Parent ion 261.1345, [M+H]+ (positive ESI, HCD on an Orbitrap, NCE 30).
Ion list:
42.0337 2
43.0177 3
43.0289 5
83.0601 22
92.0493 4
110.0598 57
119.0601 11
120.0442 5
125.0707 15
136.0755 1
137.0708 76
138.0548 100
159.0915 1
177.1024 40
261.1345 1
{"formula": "C13H16N4O2", "smiles": "Cc1cccc(C(=O)NC(C)(C)c2noc(C)n2)n1"}
